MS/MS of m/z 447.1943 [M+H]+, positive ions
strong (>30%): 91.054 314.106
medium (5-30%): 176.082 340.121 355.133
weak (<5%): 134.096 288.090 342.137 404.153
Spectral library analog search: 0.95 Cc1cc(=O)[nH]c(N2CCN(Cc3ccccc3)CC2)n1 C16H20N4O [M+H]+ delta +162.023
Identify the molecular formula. C26H27ClN4O
PRECURSOR_FORMULA: C26H28ClN4O+
Annotated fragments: 355.133 C19H20ClN4O+; 340.121 C19H19ClN3O+; 314.106 C17H17ClN3O+; 176.082 C9H10N3O+; 91.054 C7H7+
Observed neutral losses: C7H8 (toluene) to 355.133
Identified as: 2-(4-benzylpiperazin-1-yl)-7-(4-chlorophenyl)-4-methyl-7,8-dihydroquinazolin-5(6H)-one
Resolved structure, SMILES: Cc1nc(N2CCN(Cc3ccccc3)CC2)nc2c1C(=O)CC(c1ccc(Cl)cc1)C2
Which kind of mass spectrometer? Orbitrap ID-X
Energy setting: 45% (normalized)
